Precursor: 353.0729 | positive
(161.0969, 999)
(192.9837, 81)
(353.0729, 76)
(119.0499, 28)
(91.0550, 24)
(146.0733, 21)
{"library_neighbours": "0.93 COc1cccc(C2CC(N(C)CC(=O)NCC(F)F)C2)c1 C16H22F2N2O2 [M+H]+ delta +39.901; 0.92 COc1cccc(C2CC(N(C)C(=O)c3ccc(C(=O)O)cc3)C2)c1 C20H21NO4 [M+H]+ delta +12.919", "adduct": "[M+H]+", "neutral_mass": "352.0648", "formula": "C16H17ClN2O3S", "precursor_ion": "C16H18ClN2O3S+", "fragments": "161.0969 C11H13O+", "smiles": "s1nc(O)c(Cl)c1C(=O)N(C)C1CC(c2cccc(OC)c2)C1", "name": "4-chloro-3-hydroxy-N-methyl-N-[(1r,3r)-3-(3-methoxyphenyl)cyclobutyl]-1,2-thiazole-5-carboxamide", "instrument": "Bruker timsTOF Pro 2", "collision_energy": "20 eV", "ccs": "181.8"}
